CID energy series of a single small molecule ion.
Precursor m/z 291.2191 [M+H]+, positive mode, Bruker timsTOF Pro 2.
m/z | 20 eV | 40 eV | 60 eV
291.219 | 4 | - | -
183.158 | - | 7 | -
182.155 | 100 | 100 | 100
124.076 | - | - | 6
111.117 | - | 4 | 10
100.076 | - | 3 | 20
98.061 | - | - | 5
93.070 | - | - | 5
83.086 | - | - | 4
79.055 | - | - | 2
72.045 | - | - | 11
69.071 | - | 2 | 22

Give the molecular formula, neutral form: C16H26N4O. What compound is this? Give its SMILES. CCC1CCC(C(=O)NCCn2cnnc2C2CC2)CC1.
